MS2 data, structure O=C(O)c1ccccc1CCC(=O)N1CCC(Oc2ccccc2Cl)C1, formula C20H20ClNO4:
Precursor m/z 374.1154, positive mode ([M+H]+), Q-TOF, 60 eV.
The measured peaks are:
77.039 15 C6H5+
91.055 6 C7H7+
99.000 4 C5H4Cl+
103.055 100 C8H7+
105.070 3 C8H9+
115.055 13 C9H7+
117.070 8 C9H9+
125.016 14 C7H6Cl+
126.995 5 C6H4ClO+
130.066 5 C9H8N+
131.050 86 C9H7O+
133.066 7 C9H9O+
144.081 4 C10H10N+
145.066 5 C10H9O+
146.063 22 C9H8NO+
153.011 8 C8H6ClO+
159.045 8 C10H7O2+
160.076 74 C10H10NO+
172.077 3 C11H10NO+
200.107 12 C13H14NO+
